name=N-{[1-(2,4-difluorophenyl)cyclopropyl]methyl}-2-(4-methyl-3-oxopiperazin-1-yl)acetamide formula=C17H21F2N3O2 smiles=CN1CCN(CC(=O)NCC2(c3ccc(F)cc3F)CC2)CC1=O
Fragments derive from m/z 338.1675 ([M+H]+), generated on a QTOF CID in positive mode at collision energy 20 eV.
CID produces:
Abundant (above 30% of base peak)	127.0877 [C6H11N2O+] / 310.1731 [C16H22F2N3O+] / 338.1683 [C17H22F2N3O2+]
Less abundant (5-30%)	99.0923 [C5H11N2+] / 167.0678 [C10H9F2+] / 196.0936 [C11H12F2N+] / 267.1311 [C14H17F2N2O+]
Low abundance (below 5%)	155.0827 [C7H11N2O2+] / 172.1089 [C7H14N3O2+]
